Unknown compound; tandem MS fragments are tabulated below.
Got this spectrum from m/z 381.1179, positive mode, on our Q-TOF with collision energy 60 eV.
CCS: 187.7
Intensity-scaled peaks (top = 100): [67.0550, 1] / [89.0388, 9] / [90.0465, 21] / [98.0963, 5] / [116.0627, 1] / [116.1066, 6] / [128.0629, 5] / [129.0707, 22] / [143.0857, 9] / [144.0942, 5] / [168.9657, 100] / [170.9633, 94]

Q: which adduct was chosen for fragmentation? [M+H]+. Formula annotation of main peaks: 168.9657 C7H6Br+; 143.0857 C11H11+; 116.1066 C6H14NO+. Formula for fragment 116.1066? C6H14NO+. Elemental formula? C18H25BrN2O2. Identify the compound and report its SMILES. O=C(NC(c1ccc(Br)cc1)C1CCC1)N1CCC(CO)CC1. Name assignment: N-[(4-bromophenyl)(cyclobutyl)methyl]-4-(hydroxymethyl)piperidine-1-carboxamide.
